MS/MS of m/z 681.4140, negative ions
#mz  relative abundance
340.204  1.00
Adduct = [2M-H]-
Neutral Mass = 341.2103
Formula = C20H27N3O2
Precursor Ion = C40H53N6O4-
Instrument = Bruker timsTOF Pro 2
Collision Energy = 60 eV
Ccs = 262.6
